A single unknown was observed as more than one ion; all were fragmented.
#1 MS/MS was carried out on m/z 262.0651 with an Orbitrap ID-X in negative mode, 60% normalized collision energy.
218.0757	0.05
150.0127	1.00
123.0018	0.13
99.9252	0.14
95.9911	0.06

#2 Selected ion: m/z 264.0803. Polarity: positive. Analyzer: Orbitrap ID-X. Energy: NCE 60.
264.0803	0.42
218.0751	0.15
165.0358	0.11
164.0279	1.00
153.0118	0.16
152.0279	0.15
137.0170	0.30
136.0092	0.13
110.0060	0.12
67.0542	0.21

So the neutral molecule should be 263.0724 from 262.0651 as [M-H]-; 263.0730 from 264.0803 as [M+H]+.
Q: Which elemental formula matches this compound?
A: C12H13N3O2S
Q: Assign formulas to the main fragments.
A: from the [M+H]+ precursor, 218.0751 C11H12N3S+, 164.0279 C7H6N3S+, 152.0279 C6H6N3S+, 137.0170 C6H5N2S+, 67.0542 C5H7+
Q: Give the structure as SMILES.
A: O=C(O)C1CCCN(c2ncnc3sccc23)C1
